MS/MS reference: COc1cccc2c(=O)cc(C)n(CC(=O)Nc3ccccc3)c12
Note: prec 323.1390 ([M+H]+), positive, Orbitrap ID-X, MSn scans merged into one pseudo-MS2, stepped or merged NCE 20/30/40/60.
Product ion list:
# Tall (> 30 %)
190.086, 175.063, 147.068
# Medium (5–30 %)
323.139, 118.065, 106.065
# Short (≤ 5 %)
93.057, 146.060, 119.073, 104.049, 133.052
